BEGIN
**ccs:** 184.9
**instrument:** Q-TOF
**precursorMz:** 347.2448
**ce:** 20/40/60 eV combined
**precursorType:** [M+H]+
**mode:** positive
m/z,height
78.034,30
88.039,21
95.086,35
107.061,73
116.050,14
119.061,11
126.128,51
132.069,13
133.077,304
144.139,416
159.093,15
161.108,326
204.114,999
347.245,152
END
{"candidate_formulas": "C12H30N10S (-0.1 ppm), C16H31FN4O3 (-1.4 ppm), C19H30N4O2 (+1.9 ppm), C19H38OS2 (+3.2 ppm), C24H30N2 (-9.7 ppm); 18 CHNOPSFCl formulas within 10 ppm", "formula": "C19H30N4O2", "precursor_ion": "C19H31N4O2+", "fragments": "204.114 C11H14N3O+; 161.108 C10H13N2+; 144.139 C8H18NO+; 133.077 C8H9N2+; 126.128 C8H16N+; 107.061 C6H7N2+; 95.086 C7H11+; 78.034 C5H4N+", "rdbe": "7", "smiles": "CN(CC1CCCCC1O)C(=O)NC1CCCN(c2ccccn2)C1"}
